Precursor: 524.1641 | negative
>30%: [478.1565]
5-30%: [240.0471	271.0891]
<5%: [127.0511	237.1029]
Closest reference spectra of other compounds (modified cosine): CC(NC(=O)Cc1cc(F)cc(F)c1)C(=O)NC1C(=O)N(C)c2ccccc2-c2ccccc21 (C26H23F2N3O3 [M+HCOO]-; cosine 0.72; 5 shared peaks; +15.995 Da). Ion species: [M+HCOO]-. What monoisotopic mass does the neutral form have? 479.1657. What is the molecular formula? C26H23F2N3O4. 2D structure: CC(NC(=O)C(O)c1cc(F)cc(F)c1)C(=O)NC1C(=O)N(C)c2ccccc2-c2ccccc21. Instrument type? Orbitrap ID-X. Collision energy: stepped or merged NCE 15/20.
